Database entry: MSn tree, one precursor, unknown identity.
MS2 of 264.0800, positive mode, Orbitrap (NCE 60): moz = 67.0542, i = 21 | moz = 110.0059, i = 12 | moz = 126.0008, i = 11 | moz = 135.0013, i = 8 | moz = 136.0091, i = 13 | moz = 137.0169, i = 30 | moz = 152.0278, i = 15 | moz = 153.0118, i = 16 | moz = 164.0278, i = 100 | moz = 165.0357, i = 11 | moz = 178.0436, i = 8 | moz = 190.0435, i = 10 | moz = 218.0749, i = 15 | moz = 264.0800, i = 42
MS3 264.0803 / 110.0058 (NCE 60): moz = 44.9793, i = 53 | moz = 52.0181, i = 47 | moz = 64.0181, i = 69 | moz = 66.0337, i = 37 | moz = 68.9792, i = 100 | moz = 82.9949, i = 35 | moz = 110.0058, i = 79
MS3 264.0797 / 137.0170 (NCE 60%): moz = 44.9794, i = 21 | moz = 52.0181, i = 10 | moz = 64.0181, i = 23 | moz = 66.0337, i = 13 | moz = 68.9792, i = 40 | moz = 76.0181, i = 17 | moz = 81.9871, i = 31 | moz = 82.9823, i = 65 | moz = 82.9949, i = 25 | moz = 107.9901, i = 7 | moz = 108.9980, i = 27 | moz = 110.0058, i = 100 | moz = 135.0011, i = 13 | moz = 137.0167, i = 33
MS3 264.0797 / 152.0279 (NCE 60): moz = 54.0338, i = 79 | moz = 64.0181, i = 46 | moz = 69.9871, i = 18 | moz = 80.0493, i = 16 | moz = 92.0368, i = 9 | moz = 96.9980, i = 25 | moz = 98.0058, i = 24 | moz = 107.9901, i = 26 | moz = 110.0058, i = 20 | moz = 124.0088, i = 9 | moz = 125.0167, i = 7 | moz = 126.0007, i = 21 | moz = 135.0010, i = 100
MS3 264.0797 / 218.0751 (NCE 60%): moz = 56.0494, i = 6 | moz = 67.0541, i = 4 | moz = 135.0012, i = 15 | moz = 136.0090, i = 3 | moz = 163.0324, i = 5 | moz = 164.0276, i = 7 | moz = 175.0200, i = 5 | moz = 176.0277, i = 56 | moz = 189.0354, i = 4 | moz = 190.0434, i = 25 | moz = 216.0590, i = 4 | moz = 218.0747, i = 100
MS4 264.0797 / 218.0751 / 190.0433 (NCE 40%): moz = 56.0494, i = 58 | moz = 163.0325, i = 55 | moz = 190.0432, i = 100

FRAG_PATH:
C12H14N3O2S+, minus C6H9NO2 gives C6H5N2S+
C12H14N3O2S+, minus C6H8O2 gives C6H6N3S+
C12H14N3O2S+, minus CH2O2 gives C11H12N3S+, minus C2H4 gives C9H8N3S+
Which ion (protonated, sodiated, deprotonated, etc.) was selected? [M+H]+. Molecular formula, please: C12H13N3O2S. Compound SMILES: O=C(O)C1CCCN(c2ncnc3sccc23)C1.
